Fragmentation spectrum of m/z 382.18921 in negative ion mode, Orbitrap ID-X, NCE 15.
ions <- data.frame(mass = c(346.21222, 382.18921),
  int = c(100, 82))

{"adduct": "[M+Cl]-", "candidate_formulas": "C12H26FN9O2 (+1.3 ppm), C17H31F2N3S (-2.5 ppm), C19H29N3O3 (-3.1 ppm); 10 CHNOPSFCl formulas within 5 ppm", "formula": "C19H29N3O3", "fragments": "346.21222 C19H28N3O3-", "neutral_losses": "ClH (hydrogen chloride) to 346.21222", "rdbe": "7", "groups": "amide; carbamate; pyridine", "smiles": "CC(NC(=O)OC(C)(C)C)C1CCC(C(=O)Nc2ccncc2)CC1"}
